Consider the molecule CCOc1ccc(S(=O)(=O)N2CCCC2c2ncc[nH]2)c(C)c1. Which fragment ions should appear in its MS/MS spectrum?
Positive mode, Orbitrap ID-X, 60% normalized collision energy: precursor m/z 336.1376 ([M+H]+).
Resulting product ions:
(107.0488 1.00) [C7H7O+] (79.0539 0.18) [C6H7+] (123.0437 0.15) (69.0444 0.10) [C3H5N2+] (121.0757 0.09) [C7H9N2+] (95.0489 0.07) (153.0906 0.07) (91.0539 0.05) [C7H7+] (135.0801 0.05) [C9H11O+] (108.0677 0.04) [C6H8N2+] (77.0383 0.04) [C6H5+] (151.0751 0.04) (82.0523 0.02) [C4H6N2+] (106.0526 0.02) [C6H6N2+] (119.0600 0.02) [C7H7N2+] (109.0755 0.02) [C6H9N2+]
